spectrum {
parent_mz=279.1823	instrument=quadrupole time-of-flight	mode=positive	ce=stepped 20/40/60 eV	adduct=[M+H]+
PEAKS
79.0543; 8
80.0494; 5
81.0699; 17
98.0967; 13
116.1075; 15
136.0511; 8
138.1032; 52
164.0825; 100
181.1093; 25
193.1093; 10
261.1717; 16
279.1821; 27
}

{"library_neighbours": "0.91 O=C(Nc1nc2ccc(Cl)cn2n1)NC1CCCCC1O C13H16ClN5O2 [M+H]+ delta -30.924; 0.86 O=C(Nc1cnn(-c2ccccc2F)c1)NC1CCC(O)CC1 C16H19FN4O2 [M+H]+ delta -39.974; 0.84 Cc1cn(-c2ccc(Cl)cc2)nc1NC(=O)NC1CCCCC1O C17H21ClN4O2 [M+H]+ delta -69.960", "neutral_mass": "278.1743", "formula": "C14H22N4O2", "fragments": "261.1717 C14H21N4O+, 181.1093 C8H13N4O+, 164.0825 C8H10N3O+, 138.1032 C7H12N3+, 81.0699 C6H9+", "smiles": "Cn1nc(NC(=O)NCC2CCCC2O)cc1C1CC1"}
